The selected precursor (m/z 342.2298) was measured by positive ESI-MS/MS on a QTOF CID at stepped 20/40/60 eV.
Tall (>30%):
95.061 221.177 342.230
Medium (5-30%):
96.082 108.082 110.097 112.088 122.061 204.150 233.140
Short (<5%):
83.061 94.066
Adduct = [M+H]+
Formula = C19H27N5O
Smiles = c1(CN(Cc2nc(C)ccc2O)C2CC23CCNCC3)nccn1C
Name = 2-[({6-azaspiro[2.5]octan-1-yl}[(1-methyl-1H-imidazol-2-yl)methyl]amino)methyl]-6-methylpyridin-3-ol
